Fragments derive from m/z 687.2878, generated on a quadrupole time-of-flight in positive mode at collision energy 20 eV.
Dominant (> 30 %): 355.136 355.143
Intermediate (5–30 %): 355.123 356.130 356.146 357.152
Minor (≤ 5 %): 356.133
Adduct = [2M+Na]+
Formula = C16H20N4O4
